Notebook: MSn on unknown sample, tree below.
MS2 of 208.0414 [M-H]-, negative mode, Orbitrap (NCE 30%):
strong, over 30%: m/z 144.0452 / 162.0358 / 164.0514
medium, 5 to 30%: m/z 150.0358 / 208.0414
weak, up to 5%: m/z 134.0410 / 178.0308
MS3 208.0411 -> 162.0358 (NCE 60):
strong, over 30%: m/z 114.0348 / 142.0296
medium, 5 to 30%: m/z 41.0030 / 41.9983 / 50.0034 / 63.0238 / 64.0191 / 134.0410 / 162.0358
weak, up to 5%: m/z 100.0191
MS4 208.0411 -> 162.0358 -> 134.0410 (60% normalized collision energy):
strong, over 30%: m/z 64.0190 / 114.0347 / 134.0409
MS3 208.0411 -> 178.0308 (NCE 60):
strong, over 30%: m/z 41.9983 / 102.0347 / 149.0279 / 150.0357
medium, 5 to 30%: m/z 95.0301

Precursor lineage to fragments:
C10H7FNO3- -(CH2O2)-> C9H5FNO- -(CO)-> C8H5FN-
C10H7FNO3- -(CH2O)-> C9H5FNO2-
Composition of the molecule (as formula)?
C10H8FNO3
Compound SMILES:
O=C1CCc2cc(C(=O)O)c(F)cc2N1
